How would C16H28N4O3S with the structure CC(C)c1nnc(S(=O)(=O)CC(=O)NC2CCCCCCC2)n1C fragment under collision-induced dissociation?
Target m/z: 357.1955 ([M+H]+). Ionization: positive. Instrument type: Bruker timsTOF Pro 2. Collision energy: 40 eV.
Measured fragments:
ProductMz | Height
---: | ---:
247.0871 | 16
230.0604 | 100
204.0810 | 34
188.0497 | 4
166.0983 | 4
138.1033 | 5
126.1033 | 19
CCS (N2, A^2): 190.0
